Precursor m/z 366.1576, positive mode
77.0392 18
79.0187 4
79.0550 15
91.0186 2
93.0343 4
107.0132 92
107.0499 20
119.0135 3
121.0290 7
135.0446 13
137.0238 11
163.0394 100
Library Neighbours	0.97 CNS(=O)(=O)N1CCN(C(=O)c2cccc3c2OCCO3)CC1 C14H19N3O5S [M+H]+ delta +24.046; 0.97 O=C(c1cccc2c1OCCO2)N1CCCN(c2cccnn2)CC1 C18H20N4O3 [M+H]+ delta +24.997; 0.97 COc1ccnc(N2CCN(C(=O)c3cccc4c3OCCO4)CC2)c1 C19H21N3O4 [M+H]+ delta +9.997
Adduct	[M+H]+
Formula	C19H19N5O3
Precursor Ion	C19H20N5O3+
Groups	amide; benzene ring
Smiles	CC(C)n1nnnc1-c1ccccc1NC(=O)c1cccc2c1OCCO2
Instrument	Bruker timsTOF Pro 2
Collision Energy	60 eV
